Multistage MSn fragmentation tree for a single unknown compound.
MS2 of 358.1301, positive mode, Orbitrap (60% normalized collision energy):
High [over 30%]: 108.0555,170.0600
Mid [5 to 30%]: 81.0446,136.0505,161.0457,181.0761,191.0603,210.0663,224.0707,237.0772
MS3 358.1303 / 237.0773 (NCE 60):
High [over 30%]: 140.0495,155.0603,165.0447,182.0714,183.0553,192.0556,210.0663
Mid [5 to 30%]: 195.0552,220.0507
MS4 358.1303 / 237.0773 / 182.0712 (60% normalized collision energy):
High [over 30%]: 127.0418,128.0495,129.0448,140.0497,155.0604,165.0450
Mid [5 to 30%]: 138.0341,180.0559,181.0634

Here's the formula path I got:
C20H16N5O2+, minus C7H7NO gives C13H9N4O+, minus C2HNO gives C11H8N3+
Adduct: [M+H]+
Formula: C20H15N5O2
Smiles: O=C(Nc1ccccc1)c1cccc(C(=O)Nc2ccc3nncn3c2)c1
